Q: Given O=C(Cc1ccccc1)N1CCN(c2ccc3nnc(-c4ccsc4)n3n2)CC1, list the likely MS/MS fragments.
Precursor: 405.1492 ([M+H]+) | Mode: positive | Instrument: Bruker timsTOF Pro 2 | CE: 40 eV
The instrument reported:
strong (>30%): 405.1500 [C21H21N6OS+] 287.1078 [C13H15N6S+] 91.0542 [C7H7+]
medium (5-30%): 203.0394 [C9H7N4S+] 244.0656 [C11H10N5S+] 188.1074 [C12H14NO+] 85.0759 [C4H9N2+]
weak (<5%): 289.1052 107.0607 [C6H7N2+] 218.0505 [C9H8N5S+]
